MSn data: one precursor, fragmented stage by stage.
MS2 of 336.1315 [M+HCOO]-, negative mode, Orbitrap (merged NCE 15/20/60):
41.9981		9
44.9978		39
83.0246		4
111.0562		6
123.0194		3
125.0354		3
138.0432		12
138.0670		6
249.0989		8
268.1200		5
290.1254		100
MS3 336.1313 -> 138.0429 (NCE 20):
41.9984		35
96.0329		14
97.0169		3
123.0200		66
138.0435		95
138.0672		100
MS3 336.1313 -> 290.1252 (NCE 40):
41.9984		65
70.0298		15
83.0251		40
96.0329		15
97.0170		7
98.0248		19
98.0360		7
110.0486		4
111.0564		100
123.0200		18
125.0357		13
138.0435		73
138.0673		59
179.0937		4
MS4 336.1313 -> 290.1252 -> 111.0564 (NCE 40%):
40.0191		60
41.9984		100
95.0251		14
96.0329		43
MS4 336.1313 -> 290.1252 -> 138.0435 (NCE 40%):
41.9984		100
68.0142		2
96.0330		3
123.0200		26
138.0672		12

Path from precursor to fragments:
C14H18N5O5- -(CH2O2)-> C13H16N5O3- -(C8H9N3O2)-> C5H7N2O-
C14H18N5O5- -(CH2O2)-> C13H16N5O3- -(C7H10N3O)-> C6H6N2O2-
{"formula": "C13H17N5O3", "smiles": "Cc1noc(C)c1NC(=O)Cn1nc2n(c1=O)CCCC2"}
